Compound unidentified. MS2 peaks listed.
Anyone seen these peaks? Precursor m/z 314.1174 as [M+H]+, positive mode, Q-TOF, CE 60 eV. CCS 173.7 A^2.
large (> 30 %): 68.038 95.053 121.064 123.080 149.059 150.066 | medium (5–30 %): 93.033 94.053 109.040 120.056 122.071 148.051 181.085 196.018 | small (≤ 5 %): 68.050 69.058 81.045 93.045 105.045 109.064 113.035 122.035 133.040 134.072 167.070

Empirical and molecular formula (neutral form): C13H19N3O4S
Functional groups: ester; methoxy; aniline nitrogen; sulfonamide; imidazole
Structure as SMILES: C=CCCCS(=O)(=O)Nc1nc2n(c1C(=O)OC)CCC2
Library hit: methyl 2-(pent-4-ene-1-sulfonamido)-5H,6H,7H-pyrrolo[1,2-a]imidazole-3-carboxylate
